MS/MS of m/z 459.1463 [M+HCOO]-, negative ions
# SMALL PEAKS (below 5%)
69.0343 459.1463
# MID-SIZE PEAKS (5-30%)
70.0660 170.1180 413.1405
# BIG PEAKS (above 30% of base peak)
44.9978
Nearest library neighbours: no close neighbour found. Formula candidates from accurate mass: C11H21ClF6N8 (-0.2 ppm), C20H28Cl2N2O3 (+1.0 ppm), C11H27ClN10OS2 (-4.4 ppm); 90 CHNOPSFCl formulas within 5 ppm. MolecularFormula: C20H28Cl2N2O3. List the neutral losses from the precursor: CH2O2 (formic acid from the adduct) to 413.1405. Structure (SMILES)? CC(C)(CNC(=O)N1CCOC2(CCOCC2)CC1)c1ccc(Cl)c(Cl)c1. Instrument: Orbitrap ID-X. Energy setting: merged NCE 15/20/60.
